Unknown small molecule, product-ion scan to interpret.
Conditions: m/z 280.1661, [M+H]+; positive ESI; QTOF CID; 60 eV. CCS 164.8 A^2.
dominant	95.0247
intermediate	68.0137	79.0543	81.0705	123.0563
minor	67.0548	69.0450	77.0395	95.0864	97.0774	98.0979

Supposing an [M+H]+ ion, M works out to 280.1661 - 1.0073 = 279.1588 Da.
Candidate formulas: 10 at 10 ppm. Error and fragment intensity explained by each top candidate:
C14H21N3O3 +1.9 ppm, 100%
C11H22FN3O4 -2.2 ppm, 96%
C12H26NO4P -4.0 ppm, 86%
C13H26ClNO3 -4.6 ppm, 77%
C8H22N7O2P +5.6 ppm, 36%
Looks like C14H21N3O3 is the answer: fragments fit, +1.9 ppm, RDBE 6.
Taking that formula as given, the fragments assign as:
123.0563 C6H7N2O+, loss of C8H15NO2
98.0979 C6H12N+, loss of C8H10N2O3
95.0247 C4H3N2O+, loss of C10H19NO2
81.0705 C6H9+, loss of C8H13N3O3
79.0543 C6H7+, loss of C8H15N3O3
69.0450 C3H5N2+, loss of C11H17NO3
68.0137 C3H2NO+, loss of C11H20N2O2
For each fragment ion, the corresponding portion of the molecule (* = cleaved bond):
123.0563 *C(=O)c1cnn(CC)c1
98.0979 *NC1(*)CCCCC1
95.0247 *C(=O)c1cnn(*)c1
81.0705 *C1(*)CCCCC1
Output: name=2-[1-(1-ethyl-1H-pyrazole-4-amido)cyclohexyl]acetic acid; formula=C14H21N3O3; smiles=CCn1cc(C(=O)NC2(CC(=O)O)CCCCC2)cn1
